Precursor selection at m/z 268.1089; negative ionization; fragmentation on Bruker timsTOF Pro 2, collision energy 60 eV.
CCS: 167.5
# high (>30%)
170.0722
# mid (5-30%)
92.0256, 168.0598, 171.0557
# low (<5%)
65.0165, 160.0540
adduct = [M-H]-
candidate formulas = C15H15N3O2 (-0.9 ppm), C7H17ClFN7O (-2.0 ppm), C8H15N9S (-3.5 ppm), C9H21Cl2N5 (-4.6 ppm), C9H20ClN3O4 (+7.2 ppm); 20 CHNOPSFCl formulas within 10 ppm
formula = C15H15N3O2
fragments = 170.0722 C10H8N3-, 92.0256 C4H2N3-
smiles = O=C(Nc1ccnc(-c2ccccc2)n1)C1CCOC1
